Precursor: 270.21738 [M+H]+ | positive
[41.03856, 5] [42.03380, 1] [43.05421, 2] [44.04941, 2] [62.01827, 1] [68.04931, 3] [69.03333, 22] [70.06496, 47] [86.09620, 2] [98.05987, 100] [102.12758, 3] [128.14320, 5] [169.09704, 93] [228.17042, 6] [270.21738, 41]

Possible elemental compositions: C14H27N3O2 (-0.8 ppm), C7H24FN9O (+4.9 ppm). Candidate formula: C14H27N3O2. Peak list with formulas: 228.17042 C11H22N3O2+, 169.09704 C8H13N2O2+, 128.14320 C8H18N+, 98.05987 C5H8NO+, 70.06496 C4H8N+, 69.03333 C4H5O+, 68.04931 C4H6N+, 41.03856 C3H5+. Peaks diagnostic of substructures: 70.06496 = pyrrolinium (proline/pyrrolidine immonium). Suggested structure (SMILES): N1(CC(=O)NCCN(C(C)C)C(C)C)CCCC1=O. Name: pramiracetam. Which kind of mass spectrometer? Orbitrap ID-X, MSn scans merged into one pseudo-MS2. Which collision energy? stepped or merged NCE 20/30/40/60.
